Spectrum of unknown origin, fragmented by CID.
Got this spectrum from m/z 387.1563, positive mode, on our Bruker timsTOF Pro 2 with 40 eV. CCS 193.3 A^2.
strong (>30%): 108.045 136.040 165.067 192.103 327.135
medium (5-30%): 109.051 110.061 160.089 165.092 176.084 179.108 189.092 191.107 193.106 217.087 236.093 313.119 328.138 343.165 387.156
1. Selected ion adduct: [M+H]+
2. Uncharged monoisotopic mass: 386.1478
3. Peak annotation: 165.067 C8H9N2O2+, 136.040 C7H6NO2+, 108.045 C6H6NO+
4. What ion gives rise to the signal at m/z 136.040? C7H6NO2+
5. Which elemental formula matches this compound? C20H22N2O6
6. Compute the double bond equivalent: 11
7. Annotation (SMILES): O(C)c1cc2c(cc1OC)CCN(C(=O)c1cccc(=O)n1C)C2CC(=O)O
